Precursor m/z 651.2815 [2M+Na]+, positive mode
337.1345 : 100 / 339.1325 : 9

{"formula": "C18H22N2OS", "instrument": "Bruker timsTOF Pro 2", "collision_energy": "40 eV", "ccs": "251.8"}
